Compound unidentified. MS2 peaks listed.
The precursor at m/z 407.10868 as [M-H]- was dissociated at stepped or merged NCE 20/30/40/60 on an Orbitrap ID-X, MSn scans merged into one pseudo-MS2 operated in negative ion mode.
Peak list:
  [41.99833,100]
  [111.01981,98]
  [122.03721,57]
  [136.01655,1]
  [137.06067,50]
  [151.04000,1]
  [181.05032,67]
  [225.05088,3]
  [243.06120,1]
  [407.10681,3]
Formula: C18H20N2O9
Np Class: Carbohydrates; Nucleosides
Smiles: OCC1OC(n2ccc(=O)[nH]c2=O)C(OC(=O)c2c(C)cc(O)cc2OC)C1O
Name: Kipukasin H
